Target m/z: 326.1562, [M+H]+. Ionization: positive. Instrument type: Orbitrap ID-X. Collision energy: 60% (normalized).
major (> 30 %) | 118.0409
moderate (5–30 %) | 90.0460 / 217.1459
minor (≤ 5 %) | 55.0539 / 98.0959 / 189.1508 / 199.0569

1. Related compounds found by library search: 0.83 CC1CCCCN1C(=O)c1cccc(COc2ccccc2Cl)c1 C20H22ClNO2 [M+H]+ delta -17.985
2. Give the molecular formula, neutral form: C20H23NOS
3. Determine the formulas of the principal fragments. 217.1459 C14H19NO+, 189.1508 C13H19N+, 118.0409 C8H6O+, 90.0460 C7H6+, 55.0539 C4H7+
4. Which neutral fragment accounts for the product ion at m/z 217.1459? C6H5S
5. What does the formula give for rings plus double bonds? 10
6. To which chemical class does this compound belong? Benzene and substituted derivatives / Benzoic acids and derivatives
7. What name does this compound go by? 1-azepanyl-[4-[(phenylthio)methyl]phenyl]methanone
8. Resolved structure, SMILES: O=C(c1ccc(CSc2ccccc2)cc1)N1CCCCCC1
